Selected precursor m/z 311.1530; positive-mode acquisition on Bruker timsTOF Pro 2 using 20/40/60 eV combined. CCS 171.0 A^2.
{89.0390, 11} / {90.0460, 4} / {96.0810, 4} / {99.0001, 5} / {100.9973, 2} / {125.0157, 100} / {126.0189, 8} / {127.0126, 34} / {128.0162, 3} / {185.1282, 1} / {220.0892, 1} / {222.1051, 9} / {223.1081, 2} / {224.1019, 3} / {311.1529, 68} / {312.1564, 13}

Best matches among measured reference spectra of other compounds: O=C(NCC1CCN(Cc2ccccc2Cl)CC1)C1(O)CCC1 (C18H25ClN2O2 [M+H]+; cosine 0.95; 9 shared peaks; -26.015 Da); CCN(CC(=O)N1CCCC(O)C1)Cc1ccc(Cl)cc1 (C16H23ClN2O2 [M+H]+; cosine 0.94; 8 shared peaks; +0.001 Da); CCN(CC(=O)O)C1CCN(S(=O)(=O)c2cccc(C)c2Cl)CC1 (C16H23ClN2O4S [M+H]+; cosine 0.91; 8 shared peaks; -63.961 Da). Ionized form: [M+H]+. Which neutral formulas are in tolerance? C13H26O6S (+2.3 ppm), C16H23ClN2O2 (+3.0 ppm), C13H27ClN2O2S (-7.9 ppm); 30 CHNOPSFCl formulas within 10 ppm. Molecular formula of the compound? C16H23ClN2O2. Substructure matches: amide; methoxy; tertiary amine; benzene ring; piperidine; aryl chloride. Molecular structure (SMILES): COCC(=O)NCC1CCN(Cc2ccccc2Cl)CC1.
